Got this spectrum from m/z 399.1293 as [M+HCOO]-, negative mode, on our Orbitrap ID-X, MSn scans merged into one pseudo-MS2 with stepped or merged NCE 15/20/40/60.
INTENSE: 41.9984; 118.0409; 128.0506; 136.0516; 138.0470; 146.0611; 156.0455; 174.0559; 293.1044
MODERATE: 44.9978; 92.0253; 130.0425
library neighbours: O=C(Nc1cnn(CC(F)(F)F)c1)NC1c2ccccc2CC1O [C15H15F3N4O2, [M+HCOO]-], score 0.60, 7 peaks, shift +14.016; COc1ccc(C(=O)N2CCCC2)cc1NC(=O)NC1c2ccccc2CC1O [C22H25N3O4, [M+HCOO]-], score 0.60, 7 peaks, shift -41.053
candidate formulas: C11H23N4O7P (+1.9 ppm), C16H17F3N4O2 (+2.1 ppm), C15H28Cl2N2OS (+3.3 ppm), C18H26O3S2 (-3.5 ppm), C16H20F2N4OS (-4.2 ppm); 41 CHNOPSFCl formulas within 5 ppm
formula: C16H17F3N4O2
precursor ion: C17H18F3N4O4-
fragments: 174.0559 C10H8NO2-; 146.0611 C9H8NO-; 128.0506 C9H6N-
diagnostic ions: 41.9984 = cyanate
groups: alcohol; urea; benzene ring; imidazole; trifluoromethyl
smiles: O=C(NCc1nccn1CC(F)(F)F)NC1c2ccccc2CC1O
